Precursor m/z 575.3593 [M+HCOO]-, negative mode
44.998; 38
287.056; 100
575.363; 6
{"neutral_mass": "530.3607", "formula": "C32H50O6", "fragments": "44.998 CHO2-", "smiles": "CC(=O)OC(C1CC(C)C2=C3CC(O)C4C5(C)CCC(=O)C(C)(C)C5CCC4(C)C3(C)CC2O1)C(C)(C)O", "name": "Alisol F 24-acetate", "reported_from": "Phellodendron amurense", "instrument": "Orbitrap ID-X", "collision_energy": "NCE 15"}
